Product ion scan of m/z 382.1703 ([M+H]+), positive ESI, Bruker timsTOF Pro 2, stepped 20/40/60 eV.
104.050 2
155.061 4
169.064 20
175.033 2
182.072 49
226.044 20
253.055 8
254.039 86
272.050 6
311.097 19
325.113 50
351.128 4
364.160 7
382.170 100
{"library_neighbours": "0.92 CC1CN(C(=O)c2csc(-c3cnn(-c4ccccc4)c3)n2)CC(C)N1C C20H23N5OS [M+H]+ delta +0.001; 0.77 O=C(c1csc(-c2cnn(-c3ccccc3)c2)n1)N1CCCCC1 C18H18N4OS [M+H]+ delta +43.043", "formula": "C20H23N5OS", "smiles": "CC1CN(C(=O)c2csc(-c3cnn(-c4ccccc4)c3)n2)C(C)CN1C"}
